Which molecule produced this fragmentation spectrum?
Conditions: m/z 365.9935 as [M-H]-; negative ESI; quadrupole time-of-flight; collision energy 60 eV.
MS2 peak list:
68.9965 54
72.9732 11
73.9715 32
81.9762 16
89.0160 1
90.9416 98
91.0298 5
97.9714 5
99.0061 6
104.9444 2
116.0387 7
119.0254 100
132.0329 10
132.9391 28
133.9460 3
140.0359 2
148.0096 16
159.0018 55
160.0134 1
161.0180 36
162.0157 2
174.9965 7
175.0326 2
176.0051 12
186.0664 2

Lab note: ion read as [M-H]-, so M = 365.9935 + 1.0073 = 367.0008 Da.
142 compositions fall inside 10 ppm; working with C12H9ClF3N3O3S (+0.7 ppm; RDBE 8).
Sub-formulas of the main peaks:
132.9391 C3ClNOS-, loss of C9H8F3N2O2
119.0254 C6H3N2O-, loss of C6H5ClF3NO2S
99.0061 C2H2F3O-, loss of C10H6ClN3O2S
81.9762 C3NS-, loss of C9H8ClF3N2O3
68.9965 CF3-, loss of C11H8ClN3O3S
Answer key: 4-chloro-3-hydroxy-N-{[2-(2,2,2-trifluoroethoxy)pyridin-3-yl]methyl}-1,2-thiazole-5-carboxamide (C12H9ClF3N3O3S); SMILES O=C(NCc1cccnc1OCC(F)(F)F)c1snc(O)c1Cl
